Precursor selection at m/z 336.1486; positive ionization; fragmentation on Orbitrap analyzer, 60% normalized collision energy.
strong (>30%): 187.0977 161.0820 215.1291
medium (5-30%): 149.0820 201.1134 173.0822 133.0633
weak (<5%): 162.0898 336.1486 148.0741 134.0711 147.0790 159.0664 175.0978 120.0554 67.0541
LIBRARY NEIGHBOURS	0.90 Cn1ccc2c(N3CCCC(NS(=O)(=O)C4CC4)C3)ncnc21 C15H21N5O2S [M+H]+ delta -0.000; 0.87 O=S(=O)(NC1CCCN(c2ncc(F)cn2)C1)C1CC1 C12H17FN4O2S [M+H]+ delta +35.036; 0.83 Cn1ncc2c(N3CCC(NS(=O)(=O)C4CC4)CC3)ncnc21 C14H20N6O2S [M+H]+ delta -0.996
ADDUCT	[M+H]+
FORMULA	C15H21N5O2S
GROUPS	sulfonamide, pyridine, piperidine, imidazole
SMILES	Cn1c(N2CCCC(NS(=O)(=O)C3CC3)C2)nc2cccnc21
